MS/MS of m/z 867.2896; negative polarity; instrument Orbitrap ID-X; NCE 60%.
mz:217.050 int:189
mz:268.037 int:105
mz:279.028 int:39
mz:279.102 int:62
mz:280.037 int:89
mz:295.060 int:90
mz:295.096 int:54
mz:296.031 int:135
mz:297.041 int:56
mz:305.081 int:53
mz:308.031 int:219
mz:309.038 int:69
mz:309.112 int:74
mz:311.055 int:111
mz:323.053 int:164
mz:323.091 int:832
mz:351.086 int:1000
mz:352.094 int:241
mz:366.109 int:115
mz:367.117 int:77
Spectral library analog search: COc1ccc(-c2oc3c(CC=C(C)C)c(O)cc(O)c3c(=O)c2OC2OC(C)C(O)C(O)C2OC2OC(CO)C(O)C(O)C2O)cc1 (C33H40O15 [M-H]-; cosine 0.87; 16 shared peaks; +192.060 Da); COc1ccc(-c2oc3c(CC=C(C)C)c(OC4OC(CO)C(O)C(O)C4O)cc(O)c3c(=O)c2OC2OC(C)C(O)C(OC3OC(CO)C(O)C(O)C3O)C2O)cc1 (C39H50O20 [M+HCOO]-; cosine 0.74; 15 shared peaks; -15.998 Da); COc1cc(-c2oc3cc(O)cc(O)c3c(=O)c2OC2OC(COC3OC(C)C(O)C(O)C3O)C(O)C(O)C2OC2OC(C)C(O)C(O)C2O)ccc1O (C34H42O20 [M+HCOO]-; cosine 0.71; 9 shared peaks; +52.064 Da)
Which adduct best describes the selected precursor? [M+HCOO]-
Neutral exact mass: 822.2946
Which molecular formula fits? C39H50O19
m/z 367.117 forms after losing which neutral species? C19H32O15
Translate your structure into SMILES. COc1ccc(-c2oc3c(CC=C(C)C)c(OC4OC(CO)C(O)C(O)C4O)cc(O)c3c(=O)c2OC2OC(C)C(O)C(O)C2OC2OC(C)C(O)C(O)C2O)cc1
Name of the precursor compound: Epimedin C
